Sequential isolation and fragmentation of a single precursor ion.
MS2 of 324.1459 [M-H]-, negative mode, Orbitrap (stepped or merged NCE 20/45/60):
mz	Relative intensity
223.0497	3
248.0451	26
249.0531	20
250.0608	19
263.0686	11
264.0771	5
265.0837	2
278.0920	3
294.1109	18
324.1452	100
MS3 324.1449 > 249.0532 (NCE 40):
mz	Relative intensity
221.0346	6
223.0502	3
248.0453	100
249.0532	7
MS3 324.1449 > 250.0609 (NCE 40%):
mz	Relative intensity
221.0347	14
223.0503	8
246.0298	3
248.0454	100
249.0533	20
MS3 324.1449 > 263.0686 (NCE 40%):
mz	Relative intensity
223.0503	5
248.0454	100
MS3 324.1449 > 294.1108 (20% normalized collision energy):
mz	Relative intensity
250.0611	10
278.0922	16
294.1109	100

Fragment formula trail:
C17H18N5O2- -(C3H11N2)-> C14H7N3O2-
C17H18N5O2- -(C3H10N2)-> C14H8N3O2-
C17H18N5O2- -(C2H9N2)-> C15H9N3O2-
C17H18N5O2- -(CH4N)-> C16H14N4O2-
{"formula": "C17H19N5O2", "name": "Pixantrone", "smiles": "N(CCN)c1ccc(NCCN)c2c1C(=O)c1ccncc1C2=O"}
